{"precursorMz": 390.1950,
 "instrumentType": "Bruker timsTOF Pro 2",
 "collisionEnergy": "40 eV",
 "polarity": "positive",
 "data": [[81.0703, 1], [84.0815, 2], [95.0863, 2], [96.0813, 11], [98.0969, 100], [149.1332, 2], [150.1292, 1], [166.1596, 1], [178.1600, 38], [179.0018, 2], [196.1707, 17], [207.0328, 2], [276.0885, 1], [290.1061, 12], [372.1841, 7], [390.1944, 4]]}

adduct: [M+H]+
formula: C21H28ClN3O2
rdbe: 9
groups: amide; alcohol; tertiary amine; nitrile; benzene ring; piperidine; aryl chloride
smiles: N#Cc1ccc(NC(=O)CCN2CCCCC2C2CCCCC2O)cc1Cl
